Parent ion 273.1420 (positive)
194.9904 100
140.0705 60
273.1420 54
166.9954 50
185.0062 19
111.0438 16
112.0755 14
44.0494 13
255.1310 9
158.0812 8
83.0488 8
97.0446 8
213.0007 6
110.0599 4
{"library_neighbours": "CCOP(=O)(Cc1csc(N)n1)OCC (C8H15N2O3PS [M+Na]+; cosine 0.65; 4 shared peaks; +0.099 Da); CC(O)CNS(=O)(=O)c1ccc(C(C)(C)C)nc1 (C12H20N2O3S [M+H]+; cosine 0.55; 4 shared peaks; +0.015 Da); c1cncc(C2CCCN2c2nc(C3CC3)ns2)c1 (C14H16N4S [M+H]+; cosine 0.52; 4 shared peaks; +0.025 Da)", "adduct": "[M+H]+", "candidate_formulas": "C16H20N2S (0.0 ppm), C10H19F3N2O3 (-0.2 ppm), C8H16N8O3 (+0.7 ppm), C13H18F2N2O2 (+4.0 ppm), C13H21FN2OS (-4.2 ppm); 10 CHNOPSFCl formulas within 5 ppm", "formula": "C13H18F2N2O2", "precursor_ion": "C13H19F2N2O2+", "fragments": "255.1310 C13H17F2N2O+, 140.0705 C7H10NO2+, 112.0755 C6H10NO+, 111.0438 C6H7O2+, 110.0599 C6H8NO+, 97.0446 C6H6F+, 83.0488 C5H7O+, 44.0494 C2H6N+", "smiles": "O=C(NC1CC2(C1)CC2(F)F)C12CNCC1COC2", "instrument": "Orbitrap ID-X", "collision_energy": "NCE 30"}
